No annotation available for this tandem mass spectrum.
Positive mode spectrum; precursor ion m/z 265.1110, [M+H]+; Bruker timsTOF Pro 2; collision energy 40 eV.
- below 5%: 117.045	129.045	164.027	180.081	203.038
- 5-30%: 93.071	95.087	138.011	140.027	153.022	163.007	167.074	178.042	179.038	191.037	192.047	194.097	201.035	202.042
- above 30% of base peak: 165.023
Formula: C14H17ClN2O
Groups: alcohol; aniline nitrogen; nitrile; benzene ring; piperidine; aryl chloride
Smiles: N#Cc1cccc(Cl)c1N1CCCC(CCO)C1
